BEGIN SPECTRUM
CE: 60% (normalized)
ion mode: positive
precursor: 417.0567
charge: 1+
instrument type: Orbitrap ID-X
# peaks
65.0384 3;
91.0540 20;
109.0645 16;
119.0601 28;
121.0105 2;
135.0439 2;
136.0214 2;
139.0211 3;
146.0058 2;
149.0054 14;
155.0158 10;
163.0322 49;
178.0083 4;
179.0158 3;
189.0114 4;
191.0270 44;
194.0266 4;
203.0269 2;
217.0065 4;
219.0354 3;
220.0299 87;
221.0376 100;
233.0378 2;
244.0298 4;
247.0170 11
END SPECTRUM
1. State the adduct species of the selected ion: [M+H]+
2. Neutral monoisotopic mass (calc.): 416.0501
3. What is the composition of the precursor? C19H17N2O5S2+
4. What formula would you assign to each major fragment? 221.0376 C10H9N2O2S+, 191.0270 C9H7N2OS+, 163.0322 C8H7N2S+, 149.0054 C8H5OS+, 91.0540 C7H7+
5. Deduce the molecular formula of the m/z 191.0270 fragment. C9H7N2OS+
6. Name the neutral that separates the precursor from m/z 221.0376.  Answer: C9H8O3S
7. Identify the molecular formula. C19H16N2O5S2
8. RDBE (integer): 13
9. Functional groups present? amide; benzene ring; thiazole
10. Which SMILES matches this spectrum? O1COc2ccc(-c3csc(NC(=O)CS(=O)(=O)c4ccc(C)cc4)n3)cc21
